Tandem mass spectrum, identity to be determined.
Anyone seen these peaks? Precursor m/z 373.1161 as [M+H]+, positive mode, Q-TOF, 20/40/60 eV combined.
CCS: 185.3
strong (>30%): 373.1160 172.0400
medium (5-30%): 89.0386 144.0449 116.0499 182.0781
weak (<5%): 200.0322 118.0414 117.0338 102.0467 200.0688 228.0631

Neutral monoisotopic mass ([M+H]+): 373.1161 - 1.0073 = 372.1088 Da
formula_candidates=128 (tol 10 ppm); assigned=C20H15F3N2O2; error=+0.7 ppm; rdbe=13
Top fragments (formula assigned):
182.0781 C10H10F2N+, loss of C10H6FNO2
172.0400 C10H6NO2+, loss of C10H10F3N
144.0449 C9H6NO+, loss of C11H10F3NO
116.0499 C8H6N+, loss of C12H10F3NO2
89.0386 C7H5+, loss of C13H11F3N2O2
Substructures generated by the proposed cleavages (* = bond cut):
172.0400 *C(=O)c1ccc(-c2cnco2)cc1
144.0449 *c1ccc(-c2cnco2)cc1
Hence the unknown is c1(-c2cnco2)ccc(C(=O)N2CCCc3cc(C(F)(F)F)ccc32)cc1, corresponding to C20H15F3N2O2.
